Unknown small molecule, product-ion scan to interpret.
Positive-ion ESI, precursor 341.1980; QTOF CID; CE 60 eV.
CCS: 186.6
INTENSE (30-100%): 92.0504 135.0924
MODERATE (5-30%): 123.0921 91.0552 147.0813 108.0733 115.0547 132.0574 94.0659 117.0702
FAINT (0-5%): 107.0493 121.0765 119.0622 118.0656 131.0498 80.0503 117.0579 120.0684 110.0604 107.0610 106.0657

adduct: [M+H]+
neutral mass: 340.1899
precursor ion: C19H25N4O2+
fragments: 135.0924 C8H11N2+, 123.0921 C7H11N2+, 92.0504 C6H6N+
diagnostic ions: 91.0552 = benzyl/tropylium
formula: C19H24N4O2
rdbe: 10
groups: methoxy; urea; benzene ring; pyridine
smiles: COc1cccc2c1CCC2NC(=O)NCc1cccnc1N(C)C
